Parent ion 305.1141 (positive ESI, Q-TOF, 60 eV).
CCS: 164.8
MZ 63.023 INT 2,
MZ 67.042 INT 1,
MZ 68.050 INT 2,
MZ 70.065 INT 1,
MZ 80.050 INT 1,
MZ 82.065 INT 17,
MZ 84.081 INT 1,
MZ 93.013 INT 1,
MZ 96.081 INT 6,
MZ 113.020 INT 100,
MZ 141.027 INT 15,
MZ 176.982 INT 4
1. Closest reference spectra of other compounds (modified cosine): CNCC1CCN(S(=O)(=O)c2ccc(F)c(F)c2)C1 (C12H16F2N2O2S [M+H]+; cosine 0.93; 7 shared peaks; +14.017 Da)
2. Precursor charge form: [M+H]+
3. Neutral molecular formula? C13H18F2N2O2S
4. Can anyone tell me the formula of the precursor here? C13H19F2N2O2S+
5. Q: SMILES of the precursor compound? CNCC1CCCN(S(=O)(=O)c2ccc(F)c(F)c2)C1
6. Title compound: {[1-(3,4-difluorobenzenesulfonyl)piperidin-3-yl]methyl}(methyl)amine
